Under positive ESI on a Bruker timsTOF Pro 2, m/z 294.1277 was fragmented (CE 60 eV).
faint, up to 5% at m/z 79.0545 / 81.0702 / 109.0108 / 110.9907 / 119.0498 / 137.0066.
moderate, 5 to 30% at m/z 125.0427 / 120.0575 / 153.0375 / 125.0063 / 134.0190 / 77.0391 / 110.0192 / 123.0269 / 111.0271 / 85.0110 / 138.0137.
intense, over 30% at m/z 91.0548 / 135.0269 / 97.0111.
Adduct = [M+H]+
Formula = C14H19N3O2S
Smiles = CC(C)c1ccsc1-c1nc(C(C)(C)NC(C)=O)no1
Name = N-(2-{5-[3-(propan-2-yl)thiophen-2-yl]-1,2,4-oxadiazol-3-yl}propan-2-yl)acetamide
